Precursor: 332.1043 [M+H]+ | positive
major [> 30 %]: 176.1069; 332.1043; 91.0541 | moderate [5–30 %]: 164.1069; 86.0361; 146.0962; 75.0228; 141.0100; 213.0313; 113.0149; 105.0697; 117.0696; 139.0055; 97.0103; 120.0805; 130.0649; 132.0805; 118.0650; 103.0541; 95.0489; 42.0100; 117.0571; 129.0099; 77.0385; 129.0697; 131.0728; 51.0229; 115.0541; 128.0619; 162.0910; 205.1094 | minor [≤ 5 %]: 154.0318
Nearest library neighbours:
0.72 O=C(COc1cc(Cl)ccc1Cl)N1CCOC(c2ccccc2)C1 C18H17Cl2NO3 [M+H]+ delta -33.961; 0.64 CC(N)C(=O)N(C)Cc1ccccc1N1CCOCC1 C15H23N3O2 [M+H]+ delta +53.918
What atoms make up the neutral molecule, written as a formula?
C18H18ClNO3
Determine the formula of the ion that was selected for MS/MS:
C18H19ClNO3+
Motif-indicating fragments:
91.0541 = benzyl/tropylium
Which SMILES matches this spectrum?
O=C(COc1ccc(Cl)cc1)N1CCOC(c2ccccc2)C1
Which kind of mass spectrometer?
Orbitrap ID-X, MSn scans merged into one pseudo-MS2
Which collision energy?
NCE 20/30/40/60 merged
